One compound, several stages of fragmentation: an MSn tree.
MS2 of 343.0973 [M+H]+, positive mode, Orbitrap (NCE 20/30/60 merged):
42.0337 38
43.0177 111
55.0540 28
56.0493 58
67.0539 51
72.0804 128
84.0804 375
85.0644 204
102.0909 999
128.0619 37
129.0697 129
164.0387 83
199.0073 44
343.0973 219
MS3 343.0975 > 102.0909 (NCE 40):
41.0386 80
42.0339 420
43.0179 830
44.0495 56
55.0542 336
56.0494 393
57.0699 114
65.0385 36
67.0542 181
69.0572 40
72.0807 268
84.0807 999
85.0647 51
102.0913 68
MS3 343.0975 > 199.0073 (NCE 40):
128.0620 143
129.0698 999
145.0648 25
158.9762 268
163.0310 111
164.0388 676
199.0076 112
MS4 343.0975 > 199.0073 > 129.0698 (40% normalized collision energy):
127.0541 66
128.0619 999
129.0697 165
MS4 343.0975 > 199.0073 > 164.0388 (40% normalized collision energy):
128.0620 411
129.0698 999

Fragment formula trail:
C16H21Cl2N2O2+ -(C11H9Cl2NO)-> C5H12NO+
C16H21Cl2N2O2+ -(C6H12N2O2)-> C10H9Cl2+ -(Cl2)-> C10H9+
C16H21Cl2N2O2+ -(C6H12N2O2)-> C10H9Cl2+ -(Cl)-> C10H9Cl+
formula: C16H20Cl2N2O2
smiles: C1(NC(=O)NC2CCOC2C)CC(c2ccc(Cl)c(Cl)c2)C1
